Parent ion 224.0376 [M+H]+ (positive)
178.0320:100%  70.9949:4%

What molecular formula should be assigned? C10H9NO3S. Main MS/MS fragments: 178.0320 C9H8NOS+. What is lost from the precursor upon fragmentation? CH2O2 (formic acid (or H2O + CO)) to 178.0320. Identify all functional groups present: carboxylic acid; furan; thiazole. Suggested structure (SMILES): c1sc(-c2ccc(C)o2)nc1CC(=O)O. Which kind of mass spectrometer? Orbitrap ID-X. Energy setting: 30% (normalized).
